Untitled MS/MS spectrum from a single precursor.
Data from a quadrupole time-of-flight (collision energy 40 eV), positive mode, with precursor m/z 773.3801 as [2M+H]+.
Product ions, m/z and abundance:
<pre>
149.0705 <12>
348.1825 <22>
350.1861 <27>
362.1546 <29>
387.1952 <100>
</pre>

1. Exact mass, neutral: 386.1855
2. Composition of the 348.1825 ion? C20H22N5O+
3. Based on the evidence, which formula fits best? C22H22N6O
4. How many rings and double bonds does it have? 15
5. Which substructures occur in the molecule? amide; tertiary amine; nitrile; benzene ring
6. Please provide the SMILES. N1(C(=O)c2cccc(-n3ccnn3)c2)CCCN(Cc2ccc(C#N)cc2)CC1
